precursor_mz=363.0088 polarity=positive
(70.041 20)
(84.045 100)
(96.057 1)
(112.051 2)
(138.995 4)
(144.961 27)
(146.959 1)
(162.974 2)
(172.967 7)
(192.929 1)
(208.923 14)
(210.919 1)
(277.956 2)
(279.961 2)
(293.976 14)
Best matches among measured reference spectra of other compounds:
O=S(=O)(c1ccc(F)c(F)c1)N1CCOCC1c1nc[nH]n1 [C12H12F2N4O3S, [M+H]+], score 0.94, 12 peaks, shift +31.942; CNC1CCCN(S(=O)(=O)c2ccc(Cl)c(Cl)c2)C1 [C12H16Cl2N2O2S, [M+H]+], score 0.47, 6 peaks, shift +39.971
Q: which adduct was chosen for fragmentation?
[M+H]+
Mass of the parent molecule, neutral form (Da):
362.0007
Anyone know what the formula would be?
C12H12Cl2N4O3S
Assign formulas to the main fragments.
293.976 C10H10Cl2NO3S+; 208.923 C6H3Cl2O2S+; 144.961 C6H3Cl2+; 84.045 C4H6NO+; 70.041 C2H4N3+
Anyone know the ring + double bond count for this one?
8
What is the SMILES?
[nH]1cnc(C2COCCN2S(=O)(=O)c2cc(Cl)cc(Cl)c2)n1
Instrument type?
Bruker timsTOF Pro 2
Which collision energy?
40 eV
CCS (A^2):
177.5
